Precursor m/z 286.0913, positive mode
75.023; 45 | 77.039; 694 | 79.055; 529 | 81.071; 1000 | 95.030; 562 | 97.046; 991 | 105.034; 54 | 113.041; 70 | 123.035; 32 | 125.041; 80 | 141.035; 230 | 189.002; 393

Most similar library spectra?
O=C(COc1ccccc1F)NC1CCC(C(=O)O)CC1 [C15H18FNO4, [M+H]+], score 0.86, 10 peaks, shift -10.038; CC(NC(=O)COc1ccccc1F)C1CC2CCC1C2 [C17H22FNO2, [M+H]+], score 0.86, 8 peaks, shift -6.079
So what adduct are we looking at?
[M+H]+
Elemental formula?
C13H16FNO3S
Elemental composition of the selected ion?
C13H17FNO3S+
Peak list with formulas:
189.002 C7H6FO3S+; 125.041 C7H6FO+; 113.041 C6H6FO+; 105.034 C7H5O+; 97.046 C6H6F+; 95.030 C6H4F+; 81.071 C6H9+; 75.023 C6H3+
Annotation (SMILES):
COc1c(F)cccc1S(=O)(=O)N1C2CCC1CC2
Which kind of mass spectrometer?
Bruker timsTOF Pro 2
Collision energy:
40 eV
CCS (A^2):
152.2
